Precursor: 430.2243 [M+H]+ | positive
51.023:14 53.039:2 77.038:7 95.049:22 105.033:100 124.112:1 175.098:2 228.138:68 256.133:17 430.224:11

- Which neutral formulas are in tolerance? C14H32FN7O5S (+0.1 ppm), C25H27N5O2 (+1.3 ppm), C25H35NOS2 (+2.4 ppm); 44 CHNOPSFCl formulas within 5 ppm
- Which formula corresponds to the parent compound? C25H27N5O2
- Loss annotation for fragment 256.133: C9H10N4
- Diagnostic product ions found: 105.033 = benzoyl, 77.038 = phenyl
- Deduced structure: Cn1cnnc1-c1cccc(NC(=O)C2CC3CCCCC3N2C(=O)c2ccccc2)c1
- Instrument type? Orbitrap ID-X, MSn scans merged into one pseudo-MS2
- CE: stepped or merged NCE 20/30/40/60
